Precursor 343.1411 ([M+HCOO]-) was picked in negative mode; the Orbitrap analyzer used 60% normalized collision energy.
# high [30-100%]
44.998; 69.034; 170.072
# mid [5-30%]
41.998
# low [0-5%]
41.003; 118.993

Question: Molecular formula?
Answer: C16H18N4O2
Question: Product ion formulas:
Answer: 170.072 C10H8N3-, 69.034 C4H5O-, 41.998 CNO-
Question: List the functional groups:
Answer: amide, alcohol, benzene ring, piperidine, pyrimidine
Question: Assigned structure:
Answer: NC(=O)C1(O)CCN(c2ccnc(-c3ccccc3)n2)CC1
